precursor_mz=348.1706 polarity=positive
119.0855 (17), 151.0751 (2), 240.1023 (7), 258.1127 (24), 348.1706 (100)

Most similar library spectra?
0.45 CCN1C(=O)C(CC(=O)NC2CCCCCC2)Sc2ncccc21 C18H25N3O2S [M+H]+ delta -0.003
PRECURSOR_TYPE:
[M+H]+
Formula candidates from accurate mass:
C21H21N3O2 (-0.2 ppm), C11H19F2N9O2 (+1.0 ppm), C14H21N9S (-2.1 ppm); 24 CHNOPSFCl formulas within 5 ppm
So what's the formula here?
C21H21N3O2
Key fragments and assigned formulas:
240.1023 C15H14NO2+, 119.0855 C9H11+
Enter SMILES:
Cc1ccc(C)c(Cn2cccc(C(=O)Nc3cccc(C)n3)c2=O)c1
Instrument:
Orbitrap ID-X
Collision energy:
20% (normalized)
